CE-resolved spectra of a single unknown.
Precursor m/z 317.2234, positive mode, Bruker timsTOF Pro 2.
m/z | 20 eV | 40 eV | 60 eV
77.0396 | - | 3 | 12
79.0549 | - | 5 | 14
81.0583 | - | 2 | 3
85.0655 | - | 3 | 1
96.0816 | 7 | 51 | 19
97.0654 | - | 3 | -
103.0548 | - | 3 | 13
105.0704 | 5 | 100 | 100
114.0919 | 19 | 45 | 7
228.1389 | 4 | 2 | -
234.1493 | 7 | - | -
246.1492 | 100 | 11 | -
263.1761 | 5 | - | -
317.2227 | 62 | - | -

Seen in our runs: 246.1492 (C15H20NO2+) tops the low-energy scan, 105.0704 (C8H9+) tops the high-energy scan.
{"adduct": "[M+H]+", "formula": "C19H28N2O2", "smiles": "CC(C(=O)N1CCC(CO)(NCC2CC2)CC1)c1ccccc1"}
